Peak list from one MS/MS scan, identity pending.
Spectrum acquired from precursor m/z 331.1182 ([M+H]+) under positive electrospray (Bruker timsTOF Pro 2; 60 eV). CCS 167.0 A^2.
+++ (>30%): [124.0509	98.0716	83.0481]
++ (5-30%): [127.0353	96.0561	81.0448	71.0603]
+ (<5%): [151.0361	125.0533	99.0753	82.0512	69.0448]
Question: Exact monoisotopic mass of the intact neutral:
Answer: 330.1104
Question: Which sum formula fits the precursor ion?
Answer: C14H15F4N4O+
Question: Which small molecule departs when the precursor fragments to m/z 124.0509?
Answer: C9H9F4N
Question: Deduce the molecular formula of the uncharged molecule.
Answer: C14H14F4N4O
Question: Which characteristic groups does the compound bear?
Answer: urea, benzene ring, pyrazole, trifluoromethyl, aryl fluoride
Question: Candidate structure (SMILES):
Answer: Cn1nccc1NC(=O)NC(C)(c1ccc(F)cc1)C(F)(F)F
